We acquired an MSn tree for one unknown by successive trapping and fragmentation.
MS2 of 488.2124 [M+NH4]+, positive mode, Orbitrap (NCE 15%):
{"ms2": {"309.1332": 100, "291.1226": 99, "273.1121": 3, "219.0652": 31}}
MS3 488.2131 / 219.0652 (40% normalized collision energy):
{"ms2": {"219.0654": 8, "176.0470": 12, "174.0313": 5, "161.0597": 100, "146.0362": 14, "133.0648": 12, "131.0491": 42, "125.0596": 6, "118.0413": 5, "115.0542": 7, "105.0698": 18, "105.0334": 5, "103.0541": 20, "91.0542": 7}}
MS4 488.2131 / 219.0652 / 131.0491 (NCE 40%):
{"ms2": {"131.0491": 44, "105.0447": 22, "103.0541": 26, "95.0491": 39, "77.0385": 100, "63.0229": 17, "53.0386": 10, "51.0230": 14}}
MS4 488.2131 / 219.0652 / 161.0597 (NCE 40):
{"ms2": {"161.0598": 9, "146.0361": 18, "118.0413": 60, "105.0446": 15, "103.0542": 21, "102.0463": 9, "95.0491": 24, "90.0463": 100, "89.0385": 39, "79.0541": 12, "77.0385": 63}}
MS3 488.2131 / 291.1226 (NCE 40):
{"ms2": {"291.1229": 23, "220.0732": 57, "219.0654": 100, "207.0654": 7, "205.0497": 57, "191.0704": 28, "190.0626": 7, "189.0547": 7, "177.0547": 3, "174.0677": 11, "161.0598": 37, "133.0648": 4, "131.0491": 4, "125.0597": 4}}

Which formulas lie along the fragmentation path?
C22H34NO11+, minus C10H23NO7 gives C12H11O4+, minus C3H4O3 gives C9H7O+
C22H34NO11+, minus C10H23NO7 gives C12H11O4+, minus C2H2O2 gives C10H9O2+
C22H34NO11+, minus C6H15NO6 gives C16H19O5+
Q: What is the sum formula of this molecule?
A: C22H30O11
Q: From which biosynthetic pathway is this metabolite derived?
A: Shikimates and Phenylpropanoids; Coumarins
Q: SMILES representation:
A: COc1cc2oc(=O)ccc2c(OC)c1CC(O)C(C)(C)OC1OC(CO)C(O)C(O)C1O
Q: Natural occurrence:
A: Toddalia asiatica
